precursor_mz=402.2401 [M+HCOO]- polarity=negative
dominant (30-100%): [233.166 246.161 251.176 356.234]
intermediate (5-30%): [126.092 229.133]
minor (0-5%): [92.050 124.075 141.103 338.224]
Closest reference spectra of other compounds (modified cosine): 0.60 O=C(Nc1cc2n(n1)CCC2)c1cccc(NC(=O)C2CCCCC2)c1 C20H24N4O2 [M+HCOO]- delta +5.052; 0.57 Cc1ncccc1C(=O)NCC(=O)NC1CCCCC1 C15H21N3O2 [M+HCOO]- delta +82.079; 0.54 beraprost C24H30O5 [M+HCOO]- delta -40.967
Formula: C21H31N3O2
Annotate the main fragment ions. 356.234 C21H30N3O2-; 251.176 C14H23N2O2-; 246.161 C14H20N3O-; 233.166 C14H21N2O-; 229.133 C14H17N2O-; 141.103 C7H13N2O-; 126.092 C7H12NO-
What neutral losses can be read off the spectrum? CH2O2 (formic acid from the adduct) to 356.234
Please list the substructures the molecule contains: amide, pyridine
Structural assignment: Cc1cnccc1CNC(=O)C1CCC(NC(=O)CC2CCCC2)CC1
Structure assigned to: 4-(2-cyclopentylacetamido)-N-[(3-methylpyridin-4-yl)methyl]cyclohexane-1-carboxamide
MS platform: Bruker timsTOF Pro 2
Energy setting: 40 eV
CCS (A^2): 215.8
